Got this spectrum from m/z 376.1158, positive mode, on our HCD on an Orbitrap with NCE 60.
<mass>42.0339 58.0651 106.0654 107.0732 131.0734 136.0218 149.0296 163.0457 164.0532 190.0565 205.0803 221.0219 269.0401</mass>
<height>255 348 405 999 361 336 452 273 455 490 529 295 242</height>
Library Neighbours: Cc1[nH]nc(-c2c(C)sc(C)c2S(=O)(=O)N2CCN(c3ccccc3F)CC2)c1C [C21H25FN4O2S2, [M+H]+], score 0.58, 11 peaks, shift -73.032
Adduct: [M+H]+
Formula: C18H21N3O2S2
Smiles: Cc1cccc(NS(=O)(=O)c2c(C)sc(C)c2-c2n[nH]c(C)c2C)c1
Name: 4-(3,4-DIMETHYL-1H-PYRAZOL-5-YL)-2,5-DIMETHYL-N-(3-METHYLPHENYL)THIOPHENE-3-SULFONAMIDE
